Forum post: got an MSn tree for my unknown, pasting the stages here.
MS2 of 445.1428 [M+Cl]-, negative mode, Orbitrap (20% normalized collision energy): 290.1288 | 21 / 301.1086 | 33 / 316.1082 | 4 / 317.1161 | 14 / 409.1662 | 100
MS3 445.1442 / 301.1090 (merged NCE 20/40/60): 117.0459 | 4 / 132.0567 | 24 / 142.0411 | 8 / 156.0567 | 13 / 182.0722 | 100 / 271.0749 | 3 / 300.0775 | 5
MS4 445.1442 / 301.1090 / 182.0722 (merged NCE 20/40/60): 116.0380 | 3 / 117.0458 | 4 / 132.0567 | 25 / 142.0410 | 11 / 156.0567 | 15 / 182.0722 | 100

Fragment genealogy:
C25H22ClN4O2-, minus C7H9ClO gives C18H13N4O-, minus C7H5NO gives C11H8N3-
1. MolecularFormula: C25H22N4O2
2. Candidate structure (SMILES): COc1ccccc1C1C(C(=O)Nc2ccccc2)=C(C)Nc2nc3ccccc3n21
3. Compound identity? 4-(2-methoxyphenyl)-2-methyl-N-phenyl-1,4-dihydropyrimido[1,2-a]benzimidazole-3-carboxamide
